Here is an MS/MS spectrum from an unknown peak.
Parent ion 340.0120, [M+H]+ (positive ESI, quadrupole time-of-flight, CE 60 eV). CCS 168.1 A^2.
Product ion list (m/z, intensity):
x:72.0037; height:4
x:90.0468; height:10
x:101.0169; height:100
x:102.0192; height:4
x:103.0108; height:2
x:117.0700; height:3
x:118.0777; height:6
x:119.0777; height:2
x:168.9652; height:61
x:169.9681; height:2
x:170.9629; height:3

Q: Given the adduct [M+H]+, what is the neutral mass? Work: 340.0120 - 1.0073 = 339.0047 Da.
The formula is C13H14BrN3OS (+1.9 ppm, RDBE 8).
Fragment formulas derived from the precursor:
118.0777 C9H10+, loss of C4H5BrN3OS
117.0700 C9H9+, loss of C4H6BrN3OS
101.0169 C3H5N2S+, loss of C10H10BrNO
Candidate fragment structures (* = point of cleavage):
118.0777 *c1ccccc1C(*)(C)C
117.0700 *c1ccccc1C(*)(C)C
101.0169 *c1snnc1C
Conclusion: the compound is Cc1nnsc1C(=O)NC(C)(C)c1ccccc1Br, formula C13H14BrN3OS.
